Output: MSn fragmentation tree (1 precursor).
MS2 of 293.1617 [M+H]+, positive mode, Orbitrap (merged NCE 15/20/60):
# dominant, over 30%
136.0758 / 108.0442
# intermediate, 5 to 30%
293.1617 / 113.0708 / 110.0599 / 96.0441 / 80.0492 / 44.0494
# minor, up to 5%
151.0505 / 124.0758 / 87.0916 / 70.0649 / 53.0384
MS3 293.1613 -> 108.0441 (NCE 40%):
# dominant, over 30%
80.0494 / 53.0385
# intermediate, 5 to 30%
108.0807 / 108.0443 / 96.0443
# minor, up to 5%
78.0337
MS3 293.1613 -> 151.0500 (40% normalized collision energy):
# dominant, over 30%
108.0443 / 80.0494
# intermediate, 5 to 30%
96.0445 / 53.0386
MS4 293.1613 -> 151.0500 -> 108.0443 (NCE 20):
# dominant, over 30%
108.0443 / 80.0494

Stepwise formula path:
C14H21N4O3+ -(C8H15N3O2)-> C6H6NO+
C14H21N4O3+ -(C7H14N2O)-> C7H7N2O2+ -(CHNO)-> C6H6NO+
Which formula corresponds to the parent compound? C14H20N4O3
Report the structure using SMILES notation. CCOc1ncccc1CNC(=O)N1CCNC(=O)C1C
